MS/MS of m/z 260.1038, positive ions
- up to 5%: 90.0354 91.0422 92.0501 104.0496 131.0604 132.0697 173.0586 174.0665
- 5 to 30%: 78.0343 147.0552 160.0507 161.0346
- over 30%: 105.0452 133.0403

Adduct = [M+H]+
Neutral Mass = 259.0957
Formula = C13H13N3O3
Rdbe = 9
Name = 5-{6-oxa-1-azaspiro[3.3]heptane-1-carbonyl}-2,3-dihydro-1H-1,3-benzodiazol-2-one
Smiles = O=C(c1ccc2[nH]c(=O)[nH]c2c1)N1CCC12COC2
Instrument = Bruker timsTOF Pro 2
Collision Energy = 60 eV
Ccs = 159.6
